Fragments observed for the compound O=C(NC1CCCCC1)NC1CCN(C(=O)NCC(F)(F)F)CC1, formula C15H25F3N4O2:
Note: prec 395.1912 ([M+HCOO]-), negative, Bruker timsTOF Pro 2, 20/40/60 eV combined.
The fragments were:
103.996 / 76; 124.001 / 21; 204.095 / 46; 224.102 / 351; 224.177 / 398; 270.182 / 50; 329.181 / 97; 349.186 / 999; 395.190 / 41
Ion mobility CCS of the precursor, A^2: 193.9
